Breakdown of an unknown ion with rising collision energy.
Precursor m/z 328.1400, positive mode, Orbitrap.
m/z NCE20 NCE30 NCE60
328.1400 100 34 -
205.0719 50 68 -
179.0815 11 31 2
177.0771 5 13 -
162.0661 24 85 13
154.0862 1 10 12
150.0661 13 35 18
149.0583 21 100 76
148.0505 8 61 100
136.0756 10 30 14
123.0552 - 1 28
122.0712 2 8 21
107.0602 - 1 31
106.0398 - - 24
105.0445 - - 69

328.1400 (C16H18N5O3+) is most intense at low collision energy but is overtaken by 148.0505 (C7H6N3O+) at high collision energy.
Adduct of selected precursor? [M+H]+
What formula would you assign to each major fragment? 205.0719 C9H9N4O2+, 179.0815 C9H11N2O2+, 177.0771 C8H9N4O+, 162.0661 C8H8N3O+, 150.0661 C7H8N3O+, 149.0583 C7H7N3O+, 148.0505 C7H6N3O+, 136.0756 C8H10NO+
What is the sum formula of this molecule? C16H17N5O3
Deduced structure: CC1(c2cnccn2)NC(=O)N(Cc2noc3c2CCCC3)C1=O
